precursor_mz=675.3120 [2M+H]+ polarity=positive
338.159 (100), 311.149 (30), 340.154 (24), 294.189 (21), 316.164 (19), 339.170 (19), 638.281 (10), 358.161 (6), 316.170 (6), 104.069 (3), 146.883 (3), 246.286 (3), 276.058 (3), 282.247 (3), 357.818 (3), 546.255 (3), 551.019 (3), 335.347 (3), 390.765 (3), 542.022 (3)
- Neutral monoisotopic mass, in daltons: 337.1539
- Identify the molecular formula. C18H19N5O2
- For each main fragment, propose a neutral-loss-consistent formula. 311.149 C17H19N4O2+
- What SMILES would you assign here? Cc1cc(NC(=O)C2CC(=O)N(C)c3ccccc32)nn1CCC#N
- Which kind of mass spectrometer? Bruker timsTOF Pro 2
- Which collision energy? 20 eV
- Collision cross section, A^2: 238.5
